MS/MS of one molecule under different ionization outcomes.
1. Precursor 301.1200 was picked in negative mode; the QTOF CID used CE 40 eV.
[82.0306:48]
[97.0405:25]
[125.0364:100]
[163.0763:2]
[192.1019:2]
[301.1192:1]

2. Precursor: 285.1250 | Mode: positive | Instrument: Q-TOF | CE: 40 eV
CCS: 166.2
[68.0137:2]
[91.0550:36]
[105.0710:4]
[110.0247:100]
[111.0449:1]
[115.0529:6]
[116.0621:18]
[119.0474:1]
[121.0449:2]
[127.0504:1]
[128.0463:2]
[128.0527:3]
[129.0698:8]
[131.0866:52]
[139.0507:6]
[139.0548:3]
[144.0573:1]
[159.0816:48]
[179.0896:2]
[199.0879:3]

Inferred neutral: 302.1273 from 301.1200 as [M-H]-; 302.1283 from 285.1250 as [M+H-H2O]+
formula	C16H18N2O4
fragments	from the [M-H]- precursor, 125.0364 C5H5N2O2-; 97.0405 C4H5N2O-; 82.0306 C4H4NO-
smiles	Cc1ccccc1CC(CNC(=O)c1ncoc1C)C(=O)O
